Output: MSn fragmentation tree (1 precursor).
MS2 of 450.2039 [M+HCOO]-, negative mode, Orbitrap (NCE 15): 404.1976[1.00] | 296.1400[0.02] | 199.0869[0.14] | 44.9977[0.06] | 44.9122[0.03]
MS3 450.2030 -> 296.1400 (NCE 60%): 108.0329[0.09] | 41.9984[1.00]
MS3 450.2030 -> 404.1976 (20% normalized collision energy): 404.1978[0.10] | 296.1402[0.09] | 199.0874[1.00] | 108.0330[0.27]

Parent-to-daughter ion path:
C25H28N3O5- -(C8H10O3)-> C17H18N3O2-
C25H28N3O5- -(CH2O2)-> C24H26N3O3-
- What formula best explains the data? C24H27N3O3
- SMILES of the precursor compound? CC(C)(COCc1ccccc1)NC(=O)Nc1ccc(=O)n(Cc2ccccc2)c1
